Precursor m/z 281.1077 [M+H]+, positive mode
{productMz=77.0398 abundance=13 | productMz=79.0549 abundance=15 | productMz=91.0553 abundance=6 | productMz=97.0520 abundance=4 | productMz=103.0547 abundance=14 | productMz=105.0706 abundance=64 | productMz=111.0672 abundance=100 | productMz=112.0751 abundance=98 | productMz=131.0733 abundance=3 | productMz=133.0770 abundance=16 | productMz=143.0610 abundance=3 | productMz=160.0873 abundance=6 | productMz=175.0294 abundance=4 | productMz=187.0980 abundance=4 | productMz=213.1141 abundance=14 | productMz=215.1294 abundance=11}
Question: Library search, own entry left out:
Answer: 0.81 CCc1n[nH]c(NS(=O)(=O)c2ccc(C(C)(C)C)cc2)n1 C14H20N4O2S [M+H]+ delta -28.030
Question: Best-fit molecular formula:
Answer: C12H16N4O2S
Question: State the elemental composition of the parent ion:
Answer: C12H17N4O2S+
Question: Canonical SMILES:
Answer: CCc1n[nH]c(NS(=O)(=O)c2cc(C)ccc2C)n1
Question: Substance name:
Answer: N-(3-ethyl-1H-1,2,4-triazol-5-yl)-2,5-dimethylbenzene-1-sulfonamide
Question: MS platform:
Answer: Bruker timsTOF Pro 2
Question: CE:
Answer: 40 eV
Question: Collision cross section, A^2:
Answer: 165.8
